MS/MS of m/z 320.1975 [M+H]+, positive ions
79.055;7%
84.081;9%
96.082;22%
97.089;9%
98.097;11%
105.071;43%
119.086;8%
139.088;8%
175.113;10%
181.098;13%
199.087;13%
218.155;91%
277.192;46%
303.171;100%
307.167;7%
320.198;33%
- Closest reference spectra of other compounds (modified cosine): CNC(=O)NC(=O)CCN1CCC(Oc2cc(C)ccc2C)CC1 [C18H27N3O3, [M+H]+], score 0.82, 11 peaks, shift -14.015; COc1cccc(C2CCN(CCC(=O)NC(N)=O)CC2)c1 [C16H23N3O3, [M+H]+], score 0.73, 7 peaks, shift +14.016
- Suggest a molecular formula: C17H25N3O3
- Annotated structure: Cc1ccc(C)c(OC2CCN(CCC(=O)NC(N)=O)CC2)c1
- Name: {3-[4-(2,5-dimethylphenoxy)piperidin-1-yl]propanoyl}urea
- MS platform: Bruker timsTOF Pro 2
- Energy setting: stepped 20/40/60 eV
- Collision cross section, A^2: 184.6
